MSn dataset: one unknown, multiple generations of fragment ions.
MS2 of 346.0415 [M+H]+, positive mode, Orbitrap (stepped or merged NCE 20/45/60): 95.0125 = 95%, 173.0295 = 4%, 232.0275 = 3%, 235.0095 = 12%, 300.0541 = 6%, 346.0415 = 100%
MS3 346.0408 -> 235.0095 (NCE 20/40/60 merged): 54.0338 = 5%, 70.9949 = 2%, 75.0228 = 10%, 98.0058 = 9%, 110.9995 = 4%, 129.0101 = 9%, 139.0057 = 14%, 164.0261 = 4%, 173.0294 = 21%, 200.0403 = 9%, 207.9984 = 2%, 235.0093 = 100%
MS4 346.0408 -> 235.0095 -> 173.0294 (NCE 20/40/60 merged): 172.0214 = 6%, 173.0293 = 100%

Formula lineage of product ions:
C16H13ClN3O2S+ -(C5H5NO2)-> C11H8ClN2S+
{"formula": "C16H12ClN3O2S", "smiles": "O=C(Nc1c2c(nn1-c1cccc(Cl)c1)CSC2)c1ccco1"}
